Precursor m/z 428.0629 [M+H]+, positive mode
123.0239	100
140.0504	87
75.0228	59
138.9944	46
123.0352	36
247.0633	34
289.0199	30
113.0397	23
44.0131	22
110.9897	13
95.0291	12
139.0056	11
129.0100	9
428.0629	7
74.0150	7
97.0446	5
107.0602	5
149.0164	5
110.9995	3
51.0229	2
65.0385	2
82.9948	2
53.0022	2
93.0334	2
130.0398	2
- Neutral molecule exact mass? 427.0558
- Elemental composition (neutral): C21H15ClFN3O2S
- Substructure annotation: amide, aniline nitrogen, benzene ring, aryl fluoride, aryl chloride
- Can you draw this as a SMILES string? O=C(Nc1ccc(NC(=S)NC(=O)c2ccccc2F)cc1)c1cccc(Cl)c1
- Compound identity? 3-chloro-N-[4-({[(2-fluorobenzoyl)amino]carbothioyl}amino)phenyl]benzamide
- MS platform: Orbitrap ID-X, MSn scans merged into one pseudo-MS2
- Collision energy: stepped or merged NCE 20/30/40/60
